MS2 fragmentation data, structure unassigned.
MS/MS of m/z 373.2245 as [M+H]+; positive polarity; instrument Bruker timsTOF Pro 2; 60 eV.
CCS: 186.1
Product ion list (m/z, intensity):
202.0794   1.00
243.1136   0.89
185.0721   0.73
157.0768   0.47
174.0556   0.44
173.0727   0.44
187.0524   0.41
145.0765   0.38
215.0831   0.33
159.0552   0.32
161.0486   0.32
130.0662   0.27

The [M+H]+ assignment implies a neutral mass of 373.2245 - 1.0073 = 372.2172 Da.
Within 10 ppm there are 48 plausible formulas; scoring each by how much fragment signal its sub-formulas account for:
C20H28N4O3 +2.9 ppm, 83%
C18H25FN8 -3.8 ppm, 68%
C15H26F2N8O -6.8 ppm, 60%
C25H28N2O -7.9 ppm, 60%
The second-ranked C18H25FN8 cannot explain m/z 173.0727, whereas C20H28N4O3 assigns it as C10H9N2O+.
C20H28N4O3 explains the most fragment signal, so it is taken as the formula (+2.9 ppm, 9 rings plus double bonds).
Which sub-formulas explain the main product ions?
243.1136 C14H15N2O2+, loss of C6H14N2O
215.0831 C12H11N2O2+, loss of C8H18N2O
185.0721 C11H9N2O+, loss of C9H20N2O2
173.0727 C10H9N2O+, loss of C10H20N2O2
159.0552 C9H7N2O+, loss of C11H22N2O2
157.0768 C10H9N2+, loss of C10H20N2O3
145.0765 C9H9N2+, loss of C11H20N2O3
The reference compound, CN1CCOC(CNCc2cn(C)nc2-c2ccc3c(c2)OCCCO3)C1, has the formula C20H28N4O3.
The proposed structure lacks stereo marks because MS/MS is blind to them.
